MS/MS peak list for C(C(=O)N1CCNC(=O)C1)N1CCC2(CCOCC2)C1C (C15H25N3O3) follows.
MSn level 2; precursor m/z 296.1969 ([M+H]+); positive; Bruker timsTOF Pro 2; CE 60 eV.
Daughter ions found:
124.1124/100 [C8H14N+] 168.1392/90 [C10H18NO+] 95.0855/60 [C7H11+] 113.0709/46 [C5H9N2O+] 93.0701/46 [C7H9+] 79.0542/43 [C6H7+] 81.0697/42 [C6H9+] 85.0760/42 [C4H9N2+] 77.0383/36 [C6H5+] 97.0763/35 [C5H9N2+] 91.0540/32 [C7H7+] 67.0541/31 [C5H7+]
Ion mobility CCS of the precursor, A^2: 174.4
